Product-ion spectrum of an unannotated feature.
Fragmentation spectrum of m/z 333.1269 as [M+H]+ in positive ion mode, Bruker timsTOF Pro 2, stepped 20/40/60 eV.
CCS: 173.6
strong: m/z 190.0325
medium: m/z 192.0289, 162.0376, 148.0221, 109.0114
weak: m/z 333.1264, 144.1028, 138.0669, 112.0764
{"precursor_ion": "C17H21N2O3S+", "formula": "C17H20N2O3S", "rdbe": "9", "groups": "amide, lactam, methoxy, thioether, benzene ring, piperidine", "smiles": "COC1CCN(C(=O)C23CCC(=O)N2c2ccccc2S3)CC1"}
